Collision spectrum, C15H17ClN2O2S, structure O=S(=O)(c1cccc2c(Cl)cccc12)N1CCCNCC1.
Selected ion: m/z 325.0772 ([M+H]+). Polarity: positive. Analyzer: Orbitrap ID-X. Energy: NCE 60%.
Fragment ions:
[44.0494 28] C2H6N+; [58.0650 26] C3H8N+; [68.0493 34] C4H6N+; [70.0649 38] C4H8N+; [85.0758 18] C4H9N2+; [99.0915 100] C5H11N2+; [179.0261 25]; [189.0216 23]
